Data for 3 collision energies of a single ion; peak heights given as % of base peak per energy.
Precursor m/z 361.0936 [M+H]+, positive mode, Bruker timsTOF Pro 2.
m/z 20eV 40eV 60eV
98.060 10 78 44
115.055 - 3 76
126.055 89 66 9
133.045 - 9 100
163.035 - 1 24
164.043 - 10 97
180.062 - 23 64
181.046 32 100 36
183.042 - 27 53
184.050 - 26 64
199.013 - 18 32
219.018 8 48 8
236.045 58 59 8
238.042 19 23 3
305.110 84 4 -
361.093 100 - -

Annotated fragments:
305.110 C16H15F2N2O2+; 236.045 C10H10ClF3N+; 219.018 C10H7ClF3+; 184.050 C10H7F3+; 183.042 C10H6F3+; 180.062 C10H8F2N+; 164.043 C10H6F2+; 163.035 C10H5F2+
Formula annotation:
C16H16ClF3N2O2
Translate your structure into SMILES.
C1(NC(=O)C2CCNC(=O)C2)(c2cc(C(F)(F)F)ccc2Cl)CC1
